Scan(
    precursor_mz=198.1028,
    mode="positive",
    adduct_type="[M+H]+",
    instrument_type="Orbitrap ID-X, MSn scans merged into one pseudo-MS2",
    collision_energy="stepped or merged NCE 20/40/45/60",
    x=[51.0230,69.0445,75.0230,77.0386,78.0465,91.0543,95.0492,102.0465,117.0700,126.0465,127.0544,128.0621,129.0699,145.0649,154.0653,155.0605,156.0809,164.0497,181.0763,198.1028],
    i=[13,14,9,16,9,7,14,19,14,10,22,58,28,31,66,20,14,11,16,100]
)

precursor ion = C12H12N3+
neutral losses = H3N (ammonia) to 181.0763
diagnostic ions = 91.0543 = benzyl/tropylium; 77.0386 = phenyl
formula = C12H11N3
rdbe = 9
class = Benzene and substituted derivatives / Styrenes
groups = benzene ring, pyrimidine
smiles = n1ccc(C=Cc2ccccc2)nc1N
